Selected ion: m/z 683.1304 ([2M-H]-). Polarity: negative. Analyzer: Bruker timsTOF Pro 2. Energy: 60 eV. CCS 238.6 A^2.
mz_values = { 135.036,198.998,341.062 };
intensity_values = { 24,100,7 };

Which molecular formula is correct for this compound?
C14H15FN2O5S
Major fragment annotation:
198.998 C7H4FN2O2S-
Suggested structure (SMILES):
N#Cc1ccc(S(=O)(=O)NCC2(C(=O)O)CCOCC2)cc1F
